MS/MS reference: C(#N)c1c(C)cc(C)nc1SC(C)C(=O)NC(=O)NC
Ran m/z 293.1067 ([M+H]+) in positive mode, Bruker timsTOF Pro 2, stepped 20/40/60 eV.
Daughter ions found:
strong (>30%): 219.0594
medium (5-30%): 204.0356 221.0563
weak (<5%): 164.0533 175.0332 176.0534 191.0646 203.0278
CCS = 166.7
